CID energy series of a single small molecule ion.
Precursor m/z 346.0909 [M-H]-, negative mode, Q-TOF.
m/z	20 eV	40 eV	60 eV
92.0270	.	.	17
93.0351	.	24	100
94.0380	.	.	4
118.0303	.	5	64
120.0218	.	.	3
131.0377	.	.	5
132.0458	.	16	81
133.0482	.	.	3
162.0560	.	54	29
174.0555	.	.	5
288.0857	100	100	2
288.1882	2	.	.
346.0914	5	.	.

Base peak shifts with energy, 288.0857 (C13H13F3NO3-) first, then 93.0351 (C6H5O-) at the top of the ramp.
{"fragments": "288.0857 C13H13F3NO3-; 162.0560 C9H8NO2-; 132.0458 C8H6NO-; 118.0303 C7H4NO-; 93.0351 C6H5O-; 92.0270 C6H4O-", "formula": "C15H16F3NO5", "smiles": "O=C(O)COc1ccc(C(=O)N2CCOCC2CC(F)(F)F)cc1", "name": "2-{4-[3-(2,2,2-trifluoroethyl)morpholine-4-carbonyl]phenoxy}acetic acid"}
